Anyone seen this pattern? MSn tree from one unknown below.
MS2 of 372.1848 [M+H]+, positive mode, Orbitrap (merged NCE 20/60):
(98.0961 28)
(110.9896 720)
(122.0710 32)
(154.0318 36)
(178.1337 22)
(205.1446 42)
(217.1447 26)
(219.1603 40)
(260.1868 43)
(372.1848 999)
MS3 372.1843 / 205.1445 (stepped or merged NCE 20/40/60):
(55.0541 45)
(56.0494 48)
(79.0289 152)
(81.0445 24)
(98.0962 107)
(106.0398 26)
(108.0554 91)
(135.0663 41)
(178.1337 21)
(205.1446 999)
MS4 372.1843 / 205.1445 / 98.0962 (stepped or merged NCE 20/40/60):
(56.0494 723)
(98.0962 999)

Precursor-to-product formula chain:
C19H26N5OS+, minus C8H9NOS gives C11H17N4+, minus C5H5N3 gives C6H12N+
formula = C19H25N5OS
smiles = CC1CCN(c2ccc(N3CCN(C(=O)c4cccs4)CC3)nn2)CC1
